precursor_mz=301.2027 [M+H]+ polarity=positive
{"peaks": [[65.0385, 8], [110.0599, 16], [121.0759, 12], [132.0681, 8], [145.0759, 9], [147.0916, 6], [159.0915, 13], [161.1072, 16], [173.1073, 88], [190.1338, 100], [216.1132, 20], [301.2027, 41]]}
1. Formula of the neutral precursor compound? C17H24N4O
2. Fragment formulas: 216.1132 C12H14N3O+; 190.1338 C11H16N3+; 173.1073 C11H13N2+; 161.1072 C10H13N2+; 110.0599 C6H8NO+
3. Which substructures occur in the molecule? urea; pyridine; pyrrolidine
4. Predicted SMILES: c12cccnc1N1CCCC1CN(C(=O)NC(C)C1CC1)C2
5. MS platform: Orbitrap ID-X, MSn scans merged into one pseudo-MS2
6. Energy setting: merged NCE 20/30/40/60
